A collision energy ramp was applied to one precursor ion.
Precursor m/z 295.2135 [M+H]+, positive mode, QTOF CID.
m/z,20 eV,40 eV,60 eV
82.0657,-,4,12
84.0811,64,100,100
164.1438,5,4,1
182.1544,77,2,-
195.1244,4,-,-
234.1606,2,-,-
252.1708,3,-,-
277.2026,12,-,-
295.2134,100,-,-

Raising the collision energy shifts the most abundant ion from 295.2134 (C15H27N4O2+) to 84.0811 (C5H10N+).
Which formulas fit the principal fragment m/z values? 277.2026 C15H25N4O+; 182.1544 C11H20NO+; 84.0811 C5H10N+; 82.0657 C5H8N+. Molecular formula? C15H26N4O2. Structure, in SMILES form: CN(C)c1noc(CN2CCCC2C2CCCCC2O)n1.
